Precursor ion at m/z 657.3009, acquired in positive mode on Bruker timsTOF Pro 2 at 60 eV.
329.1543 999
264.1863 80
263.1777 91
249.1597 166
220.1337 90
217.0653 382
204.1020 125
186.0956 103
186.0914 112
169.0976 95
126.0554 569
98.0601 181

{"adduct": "[2M+H]+", "formula": "C15H24N2O4S", "fragments": "249.1597 C14H21N2O2+, 204.1020 C12H14NO2+, 186.0914 C12H12NO+, 126.0554 C6H8NO2+, 98.0601 C5H8NO+", "name": "4-(2-oxopiperidine-4-carbonyl)-1lambda6-thia-4-azaspiro[5.5]undecane-1,1-dione", "smiles": "O=C1CC(C(=O)N2CCS(=O)(=O)C3(CCCCC3)C2)CCN1"}
